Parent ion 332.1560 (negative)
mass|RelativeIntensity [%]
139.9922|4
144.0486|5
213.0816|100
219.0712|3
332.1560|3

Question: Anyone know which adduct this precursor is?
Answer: [M-H]-
Question: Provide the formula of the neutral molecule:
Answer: C16H23N5OS
Question: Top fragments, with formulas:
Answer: 219.0712 C10H11N4S-, 213.0816 C8H13N4OS-, 144.0486 C6H10NOS-, 139.9922 C4H2N3OS-
Question: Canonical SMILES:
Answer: Cc1ccc(CNn2cnnc2SCC(=O)NC(C)(C)C)cc1
Question: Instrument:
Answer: Orbitrap ID-X
Question: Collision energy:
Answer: NCE 15
